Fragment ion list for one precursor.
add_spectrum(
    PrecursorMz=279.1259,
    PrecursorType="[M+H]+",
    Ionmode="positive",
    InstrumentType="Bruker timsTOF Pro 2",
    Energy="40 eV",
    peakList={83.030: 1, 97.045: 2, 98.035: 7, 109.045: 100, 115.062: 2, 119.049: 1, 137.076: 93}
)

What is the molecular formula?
C13H15FN4O2
Deduced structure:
CC(C)(C(=O)NCc1n[nH]c(=O)[nH]1)c1ccc(F)cc1
What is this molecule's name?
2-(4-fluorophenyl)-2-methyl-N-[(5-oxo-4,5-dihydro-1H-1,2,4-triazol-3-yl)methyl]propanamide
